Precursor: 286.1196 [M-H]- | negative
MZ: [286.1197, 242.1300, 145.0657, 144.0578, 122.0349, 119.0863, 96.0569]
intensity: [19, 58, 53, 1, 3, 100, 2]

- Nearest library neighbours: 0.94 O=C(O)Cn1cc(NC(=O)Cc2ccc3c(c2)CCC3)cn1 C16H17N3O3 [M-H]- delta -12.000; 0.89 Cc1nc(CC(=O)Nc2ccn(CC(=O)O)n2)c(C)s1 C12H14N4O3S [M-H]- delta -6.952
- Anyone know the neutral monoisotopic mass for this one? 287.1270
- Possible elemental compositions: C15H17N3O3 (-0.4 ppm), C10H17F4N3O2 (+4.1 ppm), C12H24ClF2NS (-6.0 ppm), C14H22ClNO3 (-6.8 ppm); 27 CHNOPSFCl formulas within 10 ppm
- Give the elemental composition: C15H17N3O3
- Neutral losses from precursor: CO2 (carbon dioxide) to 242.1300
- Give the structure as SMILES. Cc1cc(C)cc(CC(=O)Nc2cnn(CC(=O)O)c2)c1
- Instrument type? Bruker timsTOF Pro 2
- Collision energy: stepped 20/40/60 eV
- Collision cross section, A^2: 169.2
